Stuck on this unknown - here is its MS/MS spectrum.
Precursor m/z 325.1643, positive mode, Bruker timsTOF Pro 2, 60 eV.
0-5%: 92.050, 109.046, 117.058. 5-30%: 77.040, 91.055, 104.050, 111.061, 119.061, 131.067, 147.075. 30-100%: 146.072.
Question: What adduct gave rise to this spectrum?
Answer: [M+H]+
Question: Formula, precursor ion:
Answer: C16H20F3N4+
Question: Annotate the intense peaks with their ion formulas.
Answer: 146.072 C8H8N3+; 131.067 C7H9F2+; 111.061 C7H8F+; 109.046 C7H6F+; 91.055 C7H7+; 77.040 C6H5+
Question: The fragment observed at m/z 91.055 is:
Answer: C7H7+
Question: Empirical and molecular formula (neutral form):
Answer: C16H19F3N4
Question: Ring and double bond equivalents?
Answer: 8
Question: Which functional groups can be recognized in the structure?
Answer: secondary amine; benzene ring; trifluoromethyl
Question: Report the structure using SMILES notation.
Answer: c1cccc(-n2cnnc2CNC2CCCC(C(F)(F)F)C2)c1
